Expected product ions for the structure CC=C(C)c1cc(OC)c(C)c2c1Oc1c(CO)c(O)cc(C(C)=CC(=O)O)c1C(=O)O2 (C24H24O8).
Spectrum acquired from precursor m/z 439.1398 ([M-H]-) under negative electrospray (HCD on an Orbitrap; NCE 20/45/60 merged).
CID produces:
Major, > 30 %: [174.0322 [C10H6O3-]	324.0988 [C19H16O5-]	439.1376 [C24H23O8-]]
Moderate, 5–30 %: [146.0373 [C9H6O2-]	175.0400 [C10H7O3-]	282.1251 [C18H18O3-]	291.1017 [C19H15O3-]	294.0887 [C18H14O4-]	305.1173 [C20H17O3-]	306.0880 [C19H14O4-]	306.1251 [C20H18O3-]	307.0962 [C19H15O4-]	308.1042 [C19H16O4-]	318.1248 [C21H18O3-]	339.1221 [C20H19O5-]	383.1114 [C21H19O7-]]
